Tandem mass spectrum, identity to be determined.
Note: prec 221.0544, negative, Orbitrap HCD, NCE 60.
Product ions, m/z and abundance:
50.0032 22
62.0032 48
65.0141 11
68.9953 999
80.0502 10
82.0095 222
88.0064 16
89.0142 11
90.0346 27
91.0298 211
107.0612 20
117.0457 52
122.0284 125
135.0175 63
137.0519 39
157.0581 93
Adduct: [M-H]-
Neutral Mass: 222.0616
Precursor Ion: C8H8F3N2O2-
Fragments: 157.0581 C7H7F2N2-; 135.0175 C4H2F3N2-; 117.0457 C7H5N2-; 91.0298 C5H3N2-; 68.9953 CF3-
Formula: C8H9F3N2O2
Rdbe: 4
Groups: carboxylic acid, pyrazole, trifluoromethyl
Smiles: CCC(C(=O)O)n1ccc(C(F)(F)F)n1
